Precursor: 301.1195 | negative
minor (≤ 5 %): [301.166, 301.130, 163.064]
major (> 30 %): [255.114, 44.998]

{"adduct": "[M+HCOO]-", "neutral_mass": "256.1212", "formula": "C15H16N2O2", "smiles": "CCC(=O)Nc1cccc(OCc2cccnc2)c1", "instrument": "Orbitrap ID-X", "collision_energy": "15% (normalized)"}
